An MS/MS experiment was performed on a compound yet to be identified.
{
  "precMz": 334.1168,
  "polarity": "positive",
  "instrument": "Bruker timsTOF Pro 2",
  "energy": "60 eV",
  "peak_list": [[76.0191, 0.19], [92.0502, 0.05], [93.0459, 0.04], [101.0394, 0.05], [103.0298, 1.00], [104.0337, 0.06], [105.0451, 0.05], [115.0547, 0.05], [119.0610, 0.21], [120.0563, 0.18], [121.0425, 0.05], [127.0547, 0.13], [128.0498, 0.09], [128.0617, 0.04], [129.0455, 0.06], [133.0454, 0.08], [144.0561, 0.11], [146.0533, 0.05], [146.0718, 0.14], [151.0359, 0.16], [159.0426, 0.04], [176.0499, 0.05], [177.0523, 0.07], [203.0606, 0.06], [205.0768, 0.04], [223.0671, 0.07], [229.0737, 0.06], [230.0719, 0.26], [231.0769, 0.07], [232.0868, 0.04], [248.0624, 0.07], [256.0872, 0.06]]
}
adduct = [M+H]+
neutral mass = 333.1089
fragments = 203.0606 C14H7N2+; 177.0523 C8H8F3O+; 151.0359 C9H5F2+; 146.0718 C8H8N3+; 144.0561 C8H6N3+; 127.0547 C10H7+; 115.0547 C9H7+; 105.0451 C6H5N2+
formula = C17H14F3N3O
groups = aniline nitrogen; nitrile; benzene ring; pyridine; morpholine; trifluoromethyl
smiles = N#Cc1ccc(N2CCOC(c3ccccc3C(F)(F)F)C2)nc1
